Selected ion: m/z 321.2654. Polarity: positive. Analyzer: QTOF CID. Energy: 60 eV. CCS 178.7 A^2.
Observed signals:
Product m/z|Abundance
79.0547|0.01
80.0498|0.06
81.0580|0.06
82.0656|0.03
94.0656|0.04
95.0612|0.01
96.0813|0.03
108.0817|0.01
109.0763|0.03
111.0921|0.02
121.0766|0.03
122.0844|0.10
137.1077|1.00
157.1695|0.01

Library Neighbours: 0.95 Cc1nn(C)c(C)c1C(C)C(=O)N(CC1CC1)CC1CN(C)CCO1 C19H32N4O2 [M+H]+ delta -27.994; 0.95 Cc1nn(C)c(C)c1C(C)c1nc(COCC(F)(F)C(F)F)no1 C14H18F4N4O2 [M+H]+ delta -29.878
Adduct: [M+H]+
Candidate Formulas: C18H32N4O (+1.6 ppm), C17H37ClN2O (-4.1 ppm), C17H36O5 (+5.8 ppm), C15H36N4OS (-8.9 ppm); 7 CHNOPSFCl formulas within 10 ppm
Formula: C18H32N4O
Rdbe: 5
Smiles: Cc1nn(C)c(C)c1C(C)C(=O)N1CCN(CCC(C)C)CC1
Name: 1-[4-(3-methylbutyl)piperazin-1-yl]-2-(1,3,5-trimethyl-1H-pyrazol-4-yl)propan-1-one
